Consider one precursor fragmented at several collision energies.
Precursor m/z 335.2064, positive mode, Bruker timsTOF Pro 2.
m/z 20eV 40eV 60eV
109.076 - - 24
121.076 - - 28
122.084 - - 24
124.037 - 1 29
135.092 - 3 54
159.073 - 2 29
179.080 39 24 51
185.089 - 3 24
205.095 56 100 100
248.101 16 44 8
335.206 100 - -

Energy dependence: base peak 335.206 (C15H26F3N4O+) at low CE -> 205.095 (C9H12F3N2+) at high CE.
adduct	[M+H]+
fragments	248.101 C10H13F3N3O+, 205.095 C9H12F3N2+, 179.080 C7H10F3N2+, 122.084 C7H10N2+, 121.076 C7H9N2+, 109.076 C6H9N2+
formula	C15H25F3N4O
smiles	CCC(C)(C)NC(=O)NC(C)c1c(C)nn(CC(F)(F)F)c1C
